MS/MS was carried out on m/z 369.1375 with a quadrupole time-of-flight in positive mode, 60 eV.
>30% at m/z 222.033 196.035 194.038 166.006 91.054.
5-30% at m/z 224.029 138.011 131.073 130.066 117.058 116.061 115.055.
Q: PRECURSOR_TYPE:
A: [M+H]+
Q: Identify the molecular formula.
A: C21H21ClN2O2
Q: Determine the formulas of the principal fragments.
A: 222.033 C11H9ClNO2+, 194.038 C10H9ClNO+, 166.006 C8H5ClNO+, 138.011 C7H5ClN+, 131.073 C9H9N+, 130.066 C9H8N+, 115.055 C9H7+, 91.054 C7H7+
Q: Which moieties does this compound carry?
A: amide, lactam, benzene ring, pyrrolidine, aryl chloride
Q: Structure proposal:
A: O=C(c1cc(N2CCCC2=O)ccc1Cl)N1CCC(c2ccccc2)C1
